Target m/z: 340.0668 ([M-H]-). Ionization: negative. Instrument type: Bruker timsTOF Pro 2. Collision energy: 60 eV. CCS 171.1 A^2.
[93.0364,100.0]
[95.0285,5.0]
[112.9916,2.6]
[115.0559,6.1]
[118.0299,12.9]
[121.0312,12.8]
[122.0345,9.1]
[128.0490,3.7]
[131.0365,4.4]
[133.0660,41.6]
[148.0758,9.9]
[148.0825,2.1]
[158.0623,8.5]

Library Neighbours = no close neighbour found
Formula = C15H14ClF2N3O2
Smiles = CCC(NC(=O)c1ncncc1Cl)c1ccccc1OC(F)F
